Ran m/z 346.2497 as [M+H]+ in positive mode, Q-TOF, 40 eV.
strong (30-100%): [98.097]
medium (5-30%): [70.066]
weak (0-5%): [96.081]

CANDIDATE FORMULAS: C20H31N3O2 (+2.3 ppm), C15H32ClN7 (+4.8 ppm), C15H31F4N3O (+6.1 ppm), C17H35N3O2S (-7.5 ppm); 14 CHNOPSFCl formulas within 10 ppm
FORMULA: C20H31N3O2
FRAGMENTS: 98.097 C6H12N+, 70.066 C4H8N+
SMILES: C1CN(C)CCC1Nc1ccccc1NC(=O)COC1CCCCC1
